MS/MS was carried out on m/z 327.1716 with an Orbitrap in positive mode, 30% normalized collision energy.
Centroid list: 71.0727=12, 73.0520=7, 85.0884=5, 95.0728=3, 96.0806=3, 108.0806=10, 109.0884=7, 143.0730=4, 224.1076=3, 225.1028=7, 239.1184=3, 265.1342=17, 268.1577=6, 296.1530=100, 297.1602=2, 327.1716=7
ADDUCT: [M+H]+
PRECURSOR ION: C19H23N2O3+
FRAGMENTS: 296.1530 C18H20N2O2+; 265.1342 C17H17N2O+; 108.0806 C7H10N+; 73.0520 C3H7NO+; 71.0727 C4H9N+
FORMULA: C19H22N2O3
RDBE: 10
CLASS: Organoheterocyclic compounds / Indoles and derivatives
SMILES: CCC1=NC2CC3(C(=O)N(OC)c4ccccc43)C3CC1C2CO3
NAME: Humantenmine
